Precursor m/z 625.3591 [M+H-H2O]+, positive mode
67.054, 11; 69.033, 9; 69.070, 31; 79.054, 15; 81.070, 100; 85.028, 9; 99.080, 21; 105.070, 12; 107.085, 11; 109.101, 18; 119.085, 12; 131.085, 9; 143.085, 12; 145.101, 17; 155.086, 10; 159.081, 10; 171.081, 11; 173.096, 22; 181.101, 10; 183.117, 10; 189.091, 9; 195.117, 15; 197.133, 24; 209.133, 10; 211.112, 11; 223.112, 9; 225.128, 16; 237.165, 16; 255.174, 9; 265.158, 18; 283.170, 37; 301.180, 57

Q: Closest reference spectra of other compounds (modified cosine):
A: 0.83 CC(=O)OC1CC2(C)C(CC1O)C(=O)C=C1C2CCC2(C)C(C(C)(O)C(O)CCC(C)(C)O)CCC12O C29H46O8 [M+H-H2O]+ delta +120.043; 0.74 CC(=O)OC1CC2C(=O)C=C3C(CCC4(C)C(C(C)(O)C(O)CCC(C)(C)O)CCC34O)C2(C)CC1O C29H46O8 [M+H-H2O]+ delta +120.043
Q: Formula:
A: C33H54O12
Q: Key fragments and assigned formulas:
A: 301.180 C19H25O3+; 283.170 C19H23O2+; 81.070 C6H9+
Q: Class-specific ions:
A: 69.070 = prenyl cation
Q: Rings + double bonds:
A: 7
Q: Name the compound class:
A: Bile acids, alcohols and derivatives
Q: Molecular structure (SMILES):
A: CC(C)(CCC(O)C(C)(O)C1CCC2(O)C3=CC(=O)C4CC(O)C(O)CC4(C)C3CCC12C)OC1OC(CO)C(O)C(O)C1O
Q: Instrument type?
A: Orbitrap ID-X
Q: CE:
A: NCE 60
